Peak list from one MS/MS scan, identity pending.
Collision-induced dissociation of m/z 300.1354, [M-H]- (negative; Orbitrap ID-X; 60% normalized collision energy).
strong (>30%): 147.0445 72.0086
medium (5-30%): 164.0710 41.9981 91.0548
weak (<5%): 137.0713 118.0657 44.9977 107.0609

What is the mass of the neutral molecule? 301.1426. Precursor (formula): C16H18N3O3-. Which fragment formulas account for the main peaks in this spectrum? 164.0710 C9H10NO2-; 147.0445 C9H7O2-; 72.0086 C2H2NO2-. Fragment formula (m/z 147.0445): C9H7O2-. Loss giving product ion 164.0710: C7H8N2O. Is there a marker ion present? 41.9981 = cyanate. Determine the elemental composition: C16H19N3O3. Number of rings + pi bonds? 9. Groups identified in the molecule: carboxylic acid; amide; benzene ring; pyrazole. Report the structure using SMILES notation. Cc1n[nH]c(C)c1CC(=O)NC(Cc1ccccc1)C(=O)O.
